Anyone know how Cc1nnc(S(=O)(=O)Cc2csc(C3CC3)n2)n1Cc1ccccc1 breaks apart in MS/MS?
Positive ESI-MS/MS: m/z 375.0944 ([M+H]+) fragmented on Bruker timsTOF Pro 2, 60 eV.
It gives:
mz,intensity
70.9963,60
91.0550,999
128.0628,27
138.0381,155
CCS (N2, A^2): 183.9
